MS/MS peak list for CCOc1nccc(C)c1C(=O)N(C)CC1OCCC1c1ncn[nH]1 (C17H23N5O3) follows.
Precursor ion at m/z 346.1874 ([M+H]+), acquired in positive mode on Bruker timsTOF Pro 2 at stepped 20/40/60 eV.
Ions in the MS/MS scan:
strong (>30%): 164.071 136.040 346.188
medium (5-30%): 80.051 152.082 180.114
weak (<5%): 211.156 108.045 318.157 183.125
